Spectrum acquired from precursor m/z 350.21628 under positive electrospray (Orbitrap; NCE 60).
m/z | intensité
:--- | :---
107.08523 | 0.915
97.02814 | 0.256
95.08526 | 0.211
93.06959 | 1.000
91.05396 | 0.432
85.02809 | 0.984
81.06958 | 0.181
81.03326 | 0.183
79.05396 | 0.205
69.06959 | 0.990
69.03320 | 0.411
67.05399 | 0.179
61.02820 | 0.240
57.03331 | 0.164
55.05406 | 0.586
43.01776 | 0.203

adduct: [M+NH4]+
candidate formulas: C15H23F3N4O (+0.2 ppm), C13H20N10O (+0.9 ppm), C13H28N6S2 (+2.3 ppm), C16H28O7 (-3.2 ppm), C18H22F2N4 (+3.6 ppm); 17 CHNOPSFCl formulas within 5 ppm
formula: C16H28O7
fragments: 107.08523 C8H11+; 97.02814 C5H5O2+; 93.06959 C7H9+; 91.05396 C7H7+; 85.02809 C4H5O2+; 69.06959 C5H9+; 69.03320 C4H5O+; 55.05406 C4H7+
class: Lipids and lipid-like molecules > Prenol lipids > Terpene glycosides
np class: Terpenoids / Monoterpenoids
name: Rosiridin
smiles: C(O)C1OC(OCC=C(C)C(O)CC=C(C)C)C(O)C(O)C1O
main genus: Rhodiola
